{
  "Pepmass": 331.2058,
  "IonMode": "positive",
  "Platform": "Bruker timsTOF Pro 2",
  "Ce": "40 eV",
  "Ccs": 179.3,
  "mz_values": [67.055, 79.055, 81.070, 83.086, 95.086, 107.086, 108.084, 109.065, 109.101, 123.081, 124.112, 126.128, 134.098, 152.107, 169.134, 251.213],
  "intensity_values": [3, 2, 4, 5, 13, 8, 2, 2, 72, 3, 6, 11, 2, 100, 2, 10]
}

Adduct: [M+H]+
Neutral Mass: 330.1977
Fragments: 251.213 C15H27N2O+, 152.107 C9H14NO+, 126.128 C8H16N+, 124.112 C8H14N+, 109.101 C8H13+, 107.086 C8H11+, 95.086 C7H11+, 83.086 C6H11+
Formula: C16H30N2O3S
Smiles: CCC(CC)(CNC(=O)N1CC2CCCCC2C1)S(C)(=O)=O
